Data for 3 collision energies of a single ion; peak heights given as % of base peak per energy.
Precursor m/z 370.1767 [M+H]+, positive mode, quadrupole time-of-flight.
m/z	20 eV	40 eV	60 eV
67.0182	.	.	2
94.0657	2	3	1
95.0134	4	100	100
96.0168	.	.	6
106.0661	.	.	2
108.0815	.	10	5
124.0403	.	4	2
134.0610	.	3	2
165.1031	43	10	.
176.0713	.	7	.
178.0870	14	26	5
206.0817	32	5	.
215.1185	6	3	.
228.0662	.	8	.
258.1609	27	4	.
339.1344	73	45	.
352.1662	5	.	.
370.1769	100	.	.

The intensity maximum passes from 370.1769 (C20H24N3O4+) at low energy to 95.0134 (C5H3O2+) at high energy.
- What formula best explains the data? C20H23N3O4
- Tentative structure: C1CC(C(=O)Nc2cc(C(=O)NC)ccc2C)CCN1C(=O)c1ccoc1
